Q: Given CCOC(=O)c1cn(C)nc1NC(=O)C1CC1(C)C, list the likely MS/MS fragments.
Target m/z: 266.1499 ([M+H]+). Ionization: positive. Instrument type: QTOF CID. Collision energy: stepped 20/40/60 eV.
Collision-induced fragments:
79.0549 = 3 "C6H7+"
97.0655 = 100 "C6H9O+"
124.0513 = 22 "C5H6N3O+"
142.0620 = 3 "C5H8N3O2+"
166.0616 = 6 "C7H8N3O2+"
170.0931 = 32 "C7H12N3O2+"
220.1087 = 15 "C11H14N3O2+"
266.1506 = 5 "C13H20N3O3+"
